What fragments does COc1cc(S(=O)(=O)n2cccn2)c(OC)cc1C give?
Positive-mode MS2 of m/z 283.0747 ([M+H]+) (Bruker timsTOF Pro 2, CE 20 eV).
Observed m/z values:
91.055 [16] [C7H7+] 108.057 [8] [C7H8O+] 119.049 [22] [C8H7O+] 121.065 [30] [C8H9O+] 123.081 [90] [C8H11O+] 139.076 [14] [C8H11O2+] 151.075 [100] [C9H11O2+] 167.071 [48] 215.036 [32] [C9H11O4S+]
